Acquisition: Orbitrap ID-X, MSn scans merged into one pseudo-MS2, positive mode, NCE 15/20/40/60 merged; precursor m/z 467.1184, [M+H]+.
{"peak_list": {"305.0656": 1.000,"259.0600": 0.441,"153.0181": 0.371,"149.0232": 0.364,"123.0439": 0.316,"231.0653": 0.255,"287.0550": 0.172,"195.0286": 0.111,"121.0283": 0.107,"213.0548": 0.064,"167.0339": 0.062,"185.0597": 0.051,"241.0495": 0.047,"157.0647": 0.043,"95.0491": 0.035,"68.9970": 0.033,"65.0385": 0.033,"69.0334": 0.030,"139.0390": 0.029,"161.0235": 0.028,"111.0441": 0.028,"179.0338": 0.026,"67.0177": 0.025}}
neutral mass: 466.1111
formula: C21H22O12
np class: Shikimates and Phenylpropanoids > Flavonoids
smiles: O=C1c2c(O)cc(OC3OC(CO)C(O)C(O)C3O)cc2OC(c2ccc(O)c(O)c2)C1O
name: Taxifolin 7-glucoside
